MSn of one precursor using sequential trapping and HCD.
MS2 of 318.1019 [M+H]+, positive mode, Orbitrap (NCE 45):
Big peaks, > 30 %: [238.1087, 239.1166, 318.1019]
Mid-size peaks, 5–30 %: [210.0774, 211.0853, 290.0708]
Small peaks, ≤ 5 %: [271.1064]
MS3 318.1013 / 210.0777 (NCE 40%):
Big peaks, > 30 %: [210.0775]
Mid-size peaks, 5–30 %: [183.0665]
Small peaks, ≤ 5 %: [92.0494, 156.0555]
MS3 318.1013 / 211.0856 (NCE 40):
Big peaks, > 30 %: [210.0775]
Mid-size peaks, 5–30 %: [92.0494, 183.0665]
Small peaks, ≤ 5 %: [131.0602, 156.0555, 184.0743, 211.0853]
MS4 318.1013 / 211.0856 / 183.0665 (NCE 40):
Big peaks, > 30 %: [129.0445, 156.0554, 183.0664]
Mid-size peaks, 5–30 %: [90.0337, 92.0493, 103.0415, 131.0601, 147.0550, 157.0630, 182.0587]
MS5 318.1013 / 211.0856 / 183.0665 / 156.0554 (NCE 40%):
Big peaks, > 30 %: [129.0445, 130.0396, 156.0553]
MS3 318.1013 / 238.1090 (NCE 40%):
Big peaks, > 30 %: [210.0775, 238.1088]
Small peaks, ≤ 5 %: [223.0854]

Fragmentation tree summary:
C14H16N5O2S+, minus C3H8O2S gives C11H8N5+
C14H16N5O2S+, minus CH4O2S gives C13H12N5+
Formula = C14H15N5O2S
Smiles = CCn1cnc2c(Nc3ccc(S(C)(=O)=O)cc3)ncnc21
